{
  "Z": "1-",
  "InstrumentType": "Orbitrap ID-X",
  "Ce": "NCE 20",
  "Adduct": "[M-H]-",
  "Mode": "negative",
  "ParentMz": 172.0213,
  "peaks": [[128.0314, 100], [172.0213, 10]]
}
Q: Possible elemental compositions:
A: C7H5F2NO2 (-1.5 ppm)
Q: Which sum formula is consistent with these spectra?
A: C7H5F2NO2
Q: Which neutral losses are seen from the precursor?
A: CO2 (carbon dioxide) to 128.0314
Q: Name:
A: 6-(DIFLUOROMETHYL)NICOTINIC ACID
Q: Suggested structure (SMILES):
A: O=C(O)c1ccc(C(F)F)nc1
